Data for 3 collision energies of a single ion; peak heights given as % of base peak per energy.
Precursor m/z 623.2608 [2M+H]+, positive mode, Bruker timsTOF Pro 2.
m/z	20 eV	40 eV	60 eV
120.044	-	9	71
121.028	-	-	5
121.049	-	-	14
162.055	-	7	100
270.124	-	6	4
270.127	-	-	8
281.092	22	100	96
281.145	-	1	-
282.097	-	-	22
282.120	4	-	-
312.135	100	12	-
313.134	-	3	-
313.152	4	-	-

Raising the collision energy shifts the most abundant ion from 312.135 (C17H18N3O3+) to 162.055 (C9H8NO2+).
FRAGMENTS	312.135 C17H18N3O3+; 281.092 C16H13N2O3+; 162.055 C9H8NO2+; 120.044 C7H6NO+
FORMULA	C17H17N3O3
NAME	4-(4-acetamidobenzamido)-N-methylbenzamide
SMILES	CNC(=O)c1ccc(NC(=O)c2ccc(NC(C)=O)cc2)cc1
